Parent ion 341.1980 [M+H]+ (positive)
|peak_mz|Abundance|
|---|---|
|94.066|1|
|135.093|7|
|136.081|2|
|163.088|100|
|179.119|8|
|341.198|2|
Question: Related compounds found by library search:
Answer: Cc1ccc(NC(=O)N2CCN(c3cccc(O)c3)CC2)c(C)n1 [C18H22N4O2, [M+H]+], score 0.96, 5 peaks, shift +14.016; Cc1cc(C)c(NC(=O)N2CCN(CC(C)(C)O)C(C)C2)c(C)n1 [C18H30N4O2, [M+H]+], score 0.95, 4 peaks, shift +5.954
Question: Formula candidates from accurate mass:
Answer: C16H33FO2S2 (+0.4 ppm), C19H24N4O2 (+2.3 ppm), C15H32O6S (-3.6 ppm), C14H30FN2O4P (-5.9 ppm), C17H23F3N4 (+9.5 ppm); 37 CHNOPSFCl formulas within 10 ppm
Question: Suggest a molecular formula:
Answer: C19H24N4O2
Question: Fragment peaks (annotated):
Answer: 179.119 C10H15N2O+; 163.088 C9H11N2O+; 135.093 C8H11N2+
Question: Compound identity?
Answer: 4-(2-hydroxyphenyl)-N-(2,4,6-trimethylpyridin-3-yl)piperazine-1-carboxamide
Question: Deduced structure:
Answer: c1c(C)nc(C)c(NC(=O)N2CCN(c3ccccc3O)CC2)c1C
Question: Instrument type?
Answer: Bruker timsTOF Pro 2
Question: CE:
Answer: stepped 20/40/60 eV
Question: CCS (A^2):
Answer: 191.8
